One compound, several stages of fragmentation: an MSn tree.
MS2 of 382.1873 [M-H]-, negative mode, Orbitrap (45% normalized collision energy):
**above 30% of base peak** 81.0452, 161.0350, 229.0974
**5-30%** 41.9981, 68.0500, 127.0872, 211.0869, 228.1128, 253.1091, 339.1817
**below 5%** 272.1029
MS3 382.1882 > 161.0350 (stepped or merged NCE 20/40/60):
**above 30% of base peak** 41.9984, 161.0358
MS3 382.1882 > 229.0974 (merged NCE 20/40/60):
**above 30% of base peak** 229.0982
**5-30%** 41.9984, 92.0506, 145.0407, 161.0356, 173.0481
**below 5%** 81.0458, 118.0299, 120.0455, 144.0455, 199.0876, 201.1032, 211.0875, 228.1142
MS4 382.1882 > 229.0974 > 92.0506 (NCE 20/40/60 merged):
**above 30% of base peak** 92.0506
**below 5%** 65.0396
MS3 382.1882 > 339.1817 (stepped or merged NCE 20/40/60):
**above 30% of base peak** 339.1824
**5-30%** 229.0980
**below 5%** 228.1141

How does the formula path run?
C20H24N5O3- -(C12H19N3O)-> C8H5N2O2-
C20H24N5O3- -(C7H11N3O)-> C13H13N2O2- -(C7H7NO2)-> C6H6N-
C20H24N5O3- -(CHNO)-> C19H23N4O2-
Question: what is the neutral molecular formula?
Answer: C20H25N5O3
Question: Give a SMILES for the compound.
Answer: C1CC(C(N)=O)CCN1C(=O)c1ccccc1NC(=O)c1cc(C)nn1CC
